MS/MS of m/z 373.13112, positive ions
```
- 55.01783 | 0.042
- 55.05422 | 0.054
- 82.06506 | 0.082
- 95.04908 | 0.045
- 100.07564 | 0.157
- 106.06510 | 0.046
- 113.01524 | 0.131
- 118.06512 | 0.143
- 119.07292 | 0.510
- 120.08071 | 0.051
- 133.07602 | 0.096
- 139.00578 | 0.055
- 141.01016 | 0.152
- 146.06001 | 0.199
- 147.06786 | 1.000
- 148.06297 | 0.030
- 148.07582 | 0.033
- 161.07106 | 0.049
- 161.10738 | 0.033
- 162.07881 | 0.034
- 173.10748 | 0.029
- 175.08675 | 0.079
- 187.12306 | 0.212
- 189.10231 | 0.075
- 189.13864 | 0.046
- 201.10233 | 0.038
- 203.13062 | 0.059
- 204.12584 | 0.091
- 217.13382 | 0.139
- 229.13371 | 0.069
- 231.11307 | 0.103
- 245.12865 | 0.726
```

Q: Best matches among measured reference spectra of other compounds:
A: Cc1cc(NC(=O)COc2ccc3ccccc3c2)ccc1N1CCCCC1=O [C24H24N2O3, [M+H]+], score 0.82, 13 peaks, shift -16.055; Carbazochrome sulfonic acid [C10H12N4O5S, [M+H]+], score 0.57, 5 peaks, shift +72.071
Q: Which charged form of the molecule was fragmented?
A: [M+H]+
Q: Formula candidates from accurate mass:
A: C20H21ClN2O3 (-0.6 ppm), C12H21N8O2PS (-2.0 ppm), C20H24Cl2F2 (+4.1 ppm); 55 CHNOPSFCl formulas within 5 ppm
Q: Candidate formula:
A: C20H21ClN2O3
Q: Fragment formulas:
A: 245.12865 C14H17N2O2+; 217.13382 C13H17N2O+; 187.12306 C12H15N2+; 146.06001 C9H8NO+; 141.01016 C7H6ClO+; 119.07292 C8H9N+; 118.06512 C8H8N+; 100.07564 C5H10NO+
Q: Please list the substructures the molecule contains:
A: amide, lactam, benzene ring, aryl chloride
Q: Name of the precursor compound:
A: 2-(4-chlorophenoxy)-N-[4-methyl-3-(2-oxopiperidin-1-yl)phenyl]acetamide
Q: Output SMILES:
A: Cc1ccc(NC(=O)COc2ccc(Cl)cc2)cc1N1CCCCC1=O
Q: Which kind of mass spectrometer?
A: Orbitrap ID-X
Q: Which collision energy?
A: NCE 60
